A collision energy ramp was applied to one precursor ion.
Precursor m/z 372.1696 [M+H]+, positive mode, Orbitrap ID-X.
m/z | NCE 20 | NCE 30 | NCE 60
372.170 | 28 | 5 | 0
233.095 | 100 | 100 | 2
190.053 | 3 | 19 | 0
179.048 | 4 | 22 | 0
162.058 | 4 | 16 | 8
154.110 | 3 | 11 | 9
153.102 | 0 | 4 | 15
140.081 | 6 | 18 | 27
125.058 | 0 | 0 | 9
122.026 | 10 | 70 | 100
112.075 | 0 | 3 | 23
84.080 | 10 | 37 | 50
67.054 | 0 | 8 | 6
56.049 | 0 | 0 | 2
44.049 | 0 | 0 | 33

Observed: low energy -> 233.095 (C9H17N2O3S+) base peak; high energy -> 122.026 (C3H8NO2S+) base peak.
Question: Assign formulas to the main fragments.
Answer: 233.095 C9H17N2O3S+; 190.053 C7H12NO3S+; 179.048 C5H11N2O3S+; 153.102 C8H13N2O+; 140.081 C6H10N3O+; 122.026 C3H8NO2S+; 112.075 C6H10NO+; 84.080 C5H10N+
Question: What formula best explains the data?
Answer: C15H25N5O4S
Question: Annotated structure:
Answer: CN(C)c1nccnc1OC1CCCN(C(=O)CN(C)S(C)(=O)=O)C1
